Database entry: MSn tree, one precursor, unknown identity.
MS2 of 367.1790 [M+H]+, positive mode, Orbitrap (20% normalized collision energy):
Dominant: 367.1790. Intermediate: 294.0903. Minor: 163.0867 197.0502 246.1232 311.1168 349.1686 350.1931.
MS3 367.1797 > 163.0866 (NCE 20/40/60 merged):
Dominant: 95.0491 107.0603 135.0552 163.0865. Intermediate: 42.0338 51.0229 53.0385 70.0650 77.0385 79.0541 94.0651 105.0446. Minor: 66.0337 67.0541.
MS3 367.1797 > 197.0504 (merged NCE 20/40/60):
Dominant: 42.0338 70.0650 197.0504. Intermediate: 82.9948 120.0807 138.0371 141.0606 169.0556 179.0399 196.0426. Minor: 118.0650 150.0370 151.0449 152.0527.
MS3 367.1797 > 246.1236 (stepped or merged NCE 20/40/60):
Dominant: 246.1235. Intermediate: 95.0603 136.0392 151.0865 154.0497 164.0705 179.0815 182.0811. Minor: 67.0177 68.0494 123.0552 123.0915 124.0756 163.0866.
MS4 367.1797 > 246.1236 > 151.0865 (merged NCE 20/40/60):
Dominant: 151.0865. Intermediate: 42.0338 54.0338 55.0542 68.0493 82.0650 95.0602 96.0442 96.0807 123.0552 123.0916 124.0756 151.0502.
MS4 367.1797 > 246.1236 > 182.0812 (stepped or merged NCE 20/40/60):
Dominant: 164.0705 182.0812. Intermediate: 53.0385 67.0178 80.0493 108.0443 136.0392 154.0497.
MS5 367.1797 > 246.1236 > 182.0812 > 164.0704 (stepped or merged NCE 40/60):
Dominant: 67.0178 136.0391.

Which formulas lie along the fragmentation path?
C17H27N4O3S+ -(C8H16N3O)-> C9H11NO2S+
FORMULA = C17H26N4O3S
SMILES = CCn1c(C)c(-c2nc(C3CC3)no2)c(S(=O)(=O)NCC(C)C)c1C
NAME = 4-(3-CYCLOPROPYL-1,2,4-OXADIAZOL-5-YL)-1-ETHYL-2,5-DIMETHYL-N-(2-METHYLPROPYL)-1H-PYRROLE-3-SULFONAMIDE
